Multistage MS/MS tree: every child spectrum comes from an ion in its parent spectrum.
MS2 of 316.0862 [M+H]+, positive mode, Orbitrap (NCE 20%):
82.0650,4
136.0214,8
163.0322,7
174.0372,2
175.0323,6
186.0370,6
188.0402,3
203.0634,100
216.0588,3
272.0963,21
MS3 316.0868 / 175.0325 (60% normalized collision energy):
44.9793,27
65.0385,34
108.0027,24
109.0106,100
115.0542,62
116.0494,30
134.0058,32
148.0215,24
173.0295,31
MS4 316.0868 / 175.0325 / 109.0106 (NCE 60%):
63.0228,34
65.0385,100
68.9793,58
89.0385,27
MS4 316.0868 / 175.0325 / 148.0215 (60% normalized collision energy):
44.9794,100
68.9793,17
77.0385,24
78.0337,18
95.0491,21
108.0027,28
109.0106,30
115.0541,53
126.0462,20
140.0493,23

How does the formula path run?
C14H14N5O2S+, minus C5H7N3O2 gives C9H7N2S+, minus CHN gives C8H6NS+
Formula	C14H13N5O2S
Smiles	O=C(O)c1cn(C2CCN(c3nc4ccccc4s3)C2)nn1
